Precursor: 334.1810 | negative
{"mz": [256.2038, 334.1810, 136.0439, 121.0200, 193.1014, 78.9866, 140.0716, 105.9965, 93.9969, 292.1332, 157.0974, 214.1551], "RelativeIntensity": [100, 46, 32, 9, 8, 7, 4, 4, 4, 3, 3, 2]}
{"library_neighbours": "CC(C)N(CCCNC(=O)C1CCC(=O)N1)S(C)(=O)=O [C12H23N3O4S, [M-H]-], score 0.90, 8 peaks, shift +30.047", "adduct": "[M-H]-", "formula": "C14H29N3O4S", "fragments": "256.2038 C13H26N3O2-; 193.1014 C7H17N2O2S-; 136.0439 C4H10NO2S-; 121.0200 C3H7NO2S-; 78.9866 CH3O2S-", "smiles": "CC(C)N(CCCNC(=O)CNC(=O)C(C)(C)C)S(C)(=O)=O", "instrument": "Bruker timsTOF Pro 2", "collision_energy": "stepped 20/40/60 eV", "ccs": "180.7"}
